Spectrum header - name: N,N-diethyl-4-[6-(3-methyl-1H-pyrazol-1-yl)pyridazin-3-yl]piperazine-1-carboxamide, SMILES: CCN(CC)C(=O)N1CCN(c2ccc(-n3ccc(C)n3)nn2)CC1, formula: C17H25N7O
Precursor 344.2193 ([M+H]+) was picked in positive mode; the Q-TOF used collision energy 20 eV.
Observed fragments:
s (>30%):
344.2196 [C17H26N7O+],100.0762 [C5H10NO+]
m (5-30%):
271.1303 [C13H15N6O+],72.0445 [C3H6NO+]
w (<5%):
273.1817
CCS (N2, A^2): 182.3
